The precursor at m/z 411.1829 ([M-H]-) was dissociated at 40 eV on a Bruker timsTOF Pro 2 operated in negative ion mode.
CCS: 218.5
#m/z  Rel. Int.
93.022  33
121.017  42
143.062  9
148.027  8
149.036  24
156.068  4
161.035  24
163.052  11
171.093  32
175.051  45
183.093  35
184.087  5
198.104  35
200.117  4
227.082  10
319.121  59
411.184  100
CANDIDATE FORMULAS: C25H24N4O2 (+0.6 ppm), C18H24N10S (-1.1 ppm), C17H31F2N2O5P (-8.9 ppm); 112 CHNOPSFCl formulas within 10 ppm
FORMULA: C25H24N4O2
FRAGMENTS: 319.121 C18H15N4O2-; 198.104 C12H12N3-; 183.093 C12H11N2-; 175.051 C9H7N2O2-; 171.093 C11H11N2-
RDBE: 16
SMILES: O=C(c1ccc(OCc2ccccc2)nc1)N1CCC(c2nc3ccccc3[nH]2)CC1
NAME: 2-{1-[6-(benzyloxy)pyridine-3-carbonyl]piperidin-4-yl}-1H-1,3-benzodiazole
